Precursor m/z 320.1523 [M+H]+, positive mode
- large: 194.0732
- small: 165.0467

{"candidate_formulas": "C17H22ClN3O (-0.4 ppm), C7H20ClF2N9O (+0.9 ppm), C15H18FN5O2 (+1.8 ppm), C10H19ClFN9 (+4.5 ppm); 14 CHNOPSFCl formulas within 5 ppm", "formula": "C17H22ClN3O", "precursor_ion": "C17H23ClN3O+", "smiles": "CC(C)(C)c1nnc(CN2CCCC2c2ccccc2Cl)o1", "instrument": "Orbitrap ID-X", "collision_energy": "NCE 30%"}
